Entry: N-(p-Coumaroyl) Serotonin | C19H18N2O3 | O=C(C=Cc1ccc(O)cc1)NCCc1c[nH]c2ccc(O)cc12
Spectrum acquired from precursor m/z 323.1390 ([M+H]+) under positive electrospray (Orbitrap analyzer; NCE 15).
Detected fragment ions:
- over 30%: 147.044 [C9H7O2+]
- 5 to 30%: 160.076 [C10H10NO+] 177.102 [C10H13N2O+] 323.139 [C19H19N2O3+]
- up to 5%: 306.113 [C19H16NO3+]
